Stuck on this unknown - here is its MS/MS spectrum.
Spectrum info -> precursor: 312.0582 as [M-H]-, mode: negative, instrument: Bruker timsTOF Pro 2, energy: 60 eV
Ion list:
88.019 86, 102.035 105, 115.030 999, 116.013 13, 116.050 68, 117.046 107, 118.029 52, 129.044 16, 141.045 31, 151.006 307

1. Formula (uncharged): C13H16ClN3O2S
2. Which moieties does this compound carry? secondary amine, nitrile, sulfonamide, benzene ring, pyrrolidine, aryl chloride
3. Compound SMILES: N#Cc1ccc(S(=O)(=O)NCCC2CCCN2)c(Cl)c1
